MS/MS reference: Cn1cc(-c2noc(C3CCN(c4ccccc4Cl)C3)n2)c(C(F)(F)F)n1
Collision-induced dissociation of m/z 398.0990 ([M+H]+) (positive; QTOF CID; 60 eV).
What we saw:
strong (>30%): 111.000 [C6H4Cl+] 138.011 [C7H5ClN+] 140.026 [C7H7ClN+] 189.039 [C6H4F3N4+]
medium (5-30%): 77.039 [C6H5+] 115.054 [C9H7+] 117.059 130.065 [C9H8N+] 143.073 144.081 [C10H10N+] 151.042 156.037 164.026 [C9H7ClN+] 171.048 [C6H5F2N4+] 178.042 [C10H9ClN+] 180.058 [C10H11ClN+] 203.054 [C7H6F3N4+] 206.037 217.034
weak (<5%): 104.050 [C7H6N+]
CCS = 184.4
